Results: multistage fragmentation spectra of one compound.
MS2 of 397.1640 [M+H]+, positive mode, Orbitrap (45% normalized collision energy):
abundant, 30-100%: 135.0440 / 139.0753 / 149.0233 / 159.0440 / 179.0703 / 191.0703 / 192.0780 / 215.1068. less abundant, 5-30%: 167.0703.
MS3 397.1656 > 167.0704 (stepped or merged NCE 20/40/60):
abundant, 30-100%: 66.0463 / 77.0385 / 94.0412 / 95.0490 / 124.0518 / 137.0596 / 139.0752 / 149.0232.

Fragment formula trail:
C23H25O6+ -(C14H14O3)-> C9H11O3+
What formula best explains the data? C23H24O6. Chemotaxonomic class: Isoflavonoids. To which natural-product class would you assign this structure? Shikimates and Phenylpropanoids > Isoflavonoids > Rotenoids. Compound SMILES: COc1cc2c(cc1OC)C1C(=O)c3ccc4c(c3OC1CO2)CC(C(C)C)O4. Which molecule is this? Dihydrorotenone. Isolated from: Tephrosia candida.
